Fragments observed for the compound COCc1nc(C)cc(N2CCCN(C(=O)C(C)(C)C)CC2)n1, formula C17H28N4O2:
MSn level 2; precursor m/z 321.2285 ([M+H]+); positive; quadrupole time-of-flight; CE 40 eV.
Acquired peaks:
[84.082,78] | [142.123,47] | [148.088,57] | [150.103,32] | [154.098,26] | [162.103,92] | [164.119,29] | [166.099,115] | [168.139,56] | [180.114,294] | [192.113,53] | [194.130,339] | [205.146,85] | [235.156,51] | [237.171,999] | [321.229,555]
Collision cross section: 177.4
